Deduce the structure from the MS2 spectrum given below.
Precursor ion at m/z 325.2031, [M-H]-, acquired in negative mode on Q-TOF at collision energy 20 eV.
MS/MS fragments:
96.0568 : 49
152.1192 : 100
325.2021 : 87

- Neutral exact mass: 326.2107
- Calculated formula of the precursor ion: C19H25N4O-
- Formula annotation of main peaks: 152.1192 C8H14N3-, 96.0568 C4H6N3-
- Which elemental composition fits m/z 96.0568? C4H6N3-
- What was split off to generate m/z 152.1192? C11H11NO
- Which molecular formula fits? C19H26N4O
- Count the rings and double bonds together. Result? 9
- Can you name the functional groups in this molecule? urea; benzene ring; pyrazole
- Proper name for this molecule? 1-(1-tert-butyl-3-methyl-1H-pyrazol-5-yl)-3-[(1-phenylcyclopropyl)methyl]urea
- SMILES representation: Cc1cc(NC(=O)NCC2(c3ccccc3)CC2)n(C(C)(C)C)n1
